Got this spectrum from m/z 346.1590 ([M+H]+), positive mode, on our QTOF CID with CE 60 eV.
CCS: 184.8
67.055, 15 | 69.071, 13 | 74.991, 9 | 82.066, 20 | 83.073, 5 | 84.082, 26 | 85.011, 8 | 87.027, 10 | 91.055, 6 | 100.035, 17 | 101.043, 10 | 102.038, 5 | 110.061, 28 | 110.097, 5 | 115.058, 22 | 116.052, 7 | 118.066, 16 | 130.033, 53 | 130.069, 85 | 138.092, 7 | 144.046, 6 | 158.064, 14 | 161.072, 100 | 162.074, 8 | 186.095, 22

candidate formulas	C26H19N (-0.1 ppm), C18H23N3O2S (+1.8 ppm), C15H24F5NS (-9.4 ppm); 57 CHNOPSFCl formulas within 10 ppm
formula	C18H23N3O2S
smiles	CSC1CCN(C(=O)CCn2cnc3c(C)cccc3c2=O)CC1
name	8-methyl-3-{3-[4-(methylsulfanyl)piperidin-1-yl]-3-oxopropyl}-3,4-dihydroquinazolin-4-one
